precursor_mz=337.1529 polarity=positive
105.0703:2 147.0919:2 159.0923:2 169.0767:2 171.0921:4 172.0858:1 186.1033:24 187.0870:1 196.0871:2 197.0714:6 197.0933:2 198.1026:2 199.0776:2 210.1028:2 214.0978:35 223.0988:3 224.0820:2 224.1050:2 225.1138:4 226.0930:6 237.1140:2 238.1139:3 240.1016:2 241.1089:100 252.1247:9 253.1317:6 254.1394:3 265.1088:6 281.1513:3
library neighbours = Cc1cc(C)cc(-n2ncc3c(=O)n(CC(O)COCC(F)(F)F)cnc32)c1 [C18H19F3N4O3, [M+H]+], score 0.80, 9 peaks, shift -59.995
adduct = [M+H]+
neutral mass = 336.1447
candidate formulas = C15H29ClN2S2 (-1.3 ppm), C16H16N8O (+2.7 ppm), C8H20F4N8S (-3.4 ppm); 51 CHNOPSFCl formulas within 10 ppm
formula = C16H16N8O
precursor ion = C16H17N8O+
groups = benzene ring; pyrazole; pyrimidine
smiles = Cc1cc(C)cc(-n2ncc3c(=O)n(Cc4nnn(C)n4)cnc32)c1
instrument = Bruker timsTOF Pro 2
collision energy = 40 eV
ccs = 185.9
